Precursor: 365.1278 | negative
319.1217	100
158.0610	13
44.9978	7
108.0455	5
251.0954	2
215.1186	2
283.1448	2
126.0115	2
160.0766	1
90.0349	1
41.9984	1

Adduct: [M+HCOO]-
Candidate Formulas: C10H21ClN8S (-0.8 ppm), C17H21ClN2O2 (+1.4 ppm), C15H26ClO3P (-3.8 ppm), C7H22ClFN8OS (-4.3 ppm); 26 CHNOPSFCl formulas within 5 ppm
Formula: C17H21ClN2O2
Precursor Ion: C18H22ClN2O4-
Fragments: 319.1217 C17H20ClN2O2-; 158.0610 C10H8NO-
Neutral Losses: CH2O2 (formic acid from the adduct) to 319.1217
Groups: amide; benzene ring; aryl chloride
Name: 2-chloro-N-cyclohexyl-5-[(cyclopropylcarbonyl)amino]benzamide
Smiles: O=C(NC1CCCCC1)c1cc(NC(=O)C2CC2)ccc1Cl
Instrument: Orbitrap ID-X, MSn scans merged into one pseudo-MS2
Collision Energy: stepped or merged NCE 15/20/40/60
